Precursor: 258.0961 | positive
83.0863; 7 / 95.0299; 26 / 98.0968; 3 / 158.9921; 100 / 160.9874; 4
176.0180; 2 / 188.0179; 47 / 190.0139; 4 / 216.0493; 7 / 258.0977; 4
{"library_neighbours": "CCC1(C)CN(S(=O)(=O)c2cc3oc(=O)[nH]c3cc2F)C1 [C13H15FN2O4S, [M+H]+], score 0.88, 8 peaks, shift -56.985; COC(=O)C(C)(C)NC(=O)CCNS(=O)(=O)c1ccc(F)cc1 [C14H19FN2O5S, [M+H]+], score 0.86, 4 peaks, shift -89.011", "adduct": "[M+H-NH3]+", "candidate_formulas": "C12H19FN2O2S (+0.9 ppm), C12H16F6 (-0.9 ppm), C14H23ClOS (-1.6 ppm), C9H17F3N2O4 (+4.9 ppm); 26 CHNOPSFCl formulas within 10 ppm", "formula": "C12H19FN2O2S", "smiles": "c1c(F)cccc1S(=O)(=O)NCC(N)(CC)CC", "instrument": "Bruker timsTOF Pro 2", "collision_energy": "20 eV", "ccs": "154.8"}
